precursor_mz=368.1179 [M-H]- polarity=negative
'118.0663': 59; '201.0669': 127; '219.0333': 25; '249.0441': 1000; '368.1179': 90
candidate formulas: C10H23N7O4S2 (-0.3 ppm), C20H20ClN3O2 (+2.1 ppm), C13H22F3N5S2 (-4.6 ppm), C15H26ClFNO4P (-5.5 ppm); 90 CHNOPSFCl formulas within 10 ppm
formula: C20H20ClN3O2
fragments: 249.0441 C12H10ClN2O2-; 201.0669 C11H9N2O2-; 118.0663 C8H8N-
smiles: O=C(NCC(=O)N1CCc2ccccc21)N1CCc2cc(Cl)ccc2C1
instrument: Bruker timsTOF Pro 2
collision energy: 20 eV
ccs: 190.2
